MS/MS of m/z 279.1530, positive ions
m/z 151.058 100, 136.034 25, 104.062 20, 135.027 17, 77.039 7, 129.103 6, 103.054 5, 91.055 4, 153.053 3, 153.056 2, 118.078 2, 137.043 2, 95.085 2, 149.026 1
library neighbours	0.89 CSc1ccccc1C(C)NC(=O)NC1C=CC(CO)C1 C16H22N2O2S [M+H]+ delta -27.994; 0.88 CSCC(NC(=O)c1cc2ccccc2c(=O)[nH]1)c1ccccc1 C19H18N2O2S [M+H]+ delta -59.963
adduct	[M+H]+
neutral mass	278.1453
formula	C15H22N2OS
precursor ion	C15H23N2OS+
fragments	151.058 C9H11S+; 136.034 C8H8S+; 135.027 C8H7S+; 104.062 C8H8+; 77.039 C6H5+
diagnostic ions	91.055 = benzyl/tropylium, 77.039 = phenyl
groups	urea, thioether, benzene ring
smiles	CSc1ccc(C(C)NC(=O)NC2CCCC2)cc1
instrument	Bruker timsTOF Pro 2
collision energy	20/40/60 eV combined
ccs	168.4
